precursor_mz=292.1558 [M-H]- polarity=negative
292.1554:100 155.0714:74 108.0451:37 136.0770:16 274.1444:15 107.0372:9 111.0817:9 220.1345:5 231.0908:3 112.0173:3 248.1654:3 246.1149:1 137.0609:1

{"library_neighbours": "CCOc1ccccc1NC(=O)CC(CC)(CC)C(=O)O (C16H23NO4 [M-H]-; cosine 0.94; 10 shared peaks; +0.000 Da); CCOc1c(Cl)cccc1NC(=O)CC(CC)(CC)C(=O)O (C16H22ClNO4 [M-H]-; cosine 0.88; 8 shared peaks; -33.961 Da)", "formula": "C16H23NO4", "fragments": "274.1444 C16H20NO3-; 155.0714 C8H11O3-; 136.0770 C8H10NO-; 108.0451 C6H6NO-; 107.0372 C6H5NO-", "smiles": "CCOc1ccccc1NC(=O)CC(C)(C(=O)O)C(C)C", "instrument": "Bruker timsTOF Pro 2", "collision_energy": "20 eV", "ccs": "168.8"}
